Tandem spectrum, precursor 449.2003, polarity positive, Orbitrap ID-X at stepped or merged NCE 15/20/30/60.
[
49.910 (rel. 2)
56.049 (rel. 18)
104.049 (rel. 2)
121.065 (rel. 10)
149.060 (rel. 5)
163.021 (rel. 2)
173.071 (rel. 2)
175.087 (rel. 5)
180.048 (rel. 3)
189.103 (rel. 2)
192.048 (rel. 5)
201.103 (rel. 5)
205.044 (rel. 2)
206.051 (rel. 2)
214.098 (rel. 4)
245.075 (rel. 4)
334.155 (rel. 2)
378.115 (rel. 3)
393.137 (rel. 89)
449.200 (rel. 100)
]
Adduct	[M+H]+
Formula	C25H28N4O2S
Precursor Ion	C25H29N4O2S+
Smiles	c1cc(OC)ccc1-n1c(C(C)(C)C)csc1=Nc1c(C)n(C)n(-c2ccccc2)c1=O
